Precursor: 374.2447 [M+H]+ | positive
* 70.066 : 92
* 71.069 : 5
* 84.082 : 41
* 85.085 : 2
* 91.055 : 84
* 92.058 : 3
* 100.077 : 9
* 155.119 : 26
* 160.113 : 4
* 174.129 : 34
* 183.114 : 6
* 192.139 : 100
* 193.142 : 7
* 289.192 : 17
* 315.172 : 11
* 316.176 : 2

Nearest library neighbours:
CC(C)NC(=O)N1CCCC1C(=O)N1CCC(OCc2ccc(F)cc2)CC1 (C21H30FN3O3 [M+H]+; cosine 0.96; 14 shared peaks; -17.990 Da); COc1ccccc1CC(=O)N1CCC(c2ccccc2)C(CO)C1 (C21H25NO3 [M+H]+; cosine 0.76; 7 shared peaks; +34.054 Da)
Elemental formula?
C21H31N3O3
Can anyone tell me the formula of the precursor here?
C21H32N3O3+
Fragment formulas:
315.172 C18H23N2O3+; 289.192 C17H25N2O2+; 192.139 C12H18NO+; 174.129 C12H16N+; 155.119 C8H15N2O+; 91.055 C7H7+; 84.082 C5H10N+; 70.066 C4H8N+
Which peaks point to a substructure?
91.055 = benzyl/tropylium, 84.082 = tetrahydropyridinium (piperidine type), 70.066 = pyrrolinium (proline/pyrrolidine immonium)
SMILES:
CC(C)NC(=O)N1CCCC1C(=O)N1CCC(OCc2ccccc2)CC1
Which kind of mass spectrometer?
Bruker timsTOF Pro 2
Energy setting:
40 eV
Collision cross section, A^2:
196.7
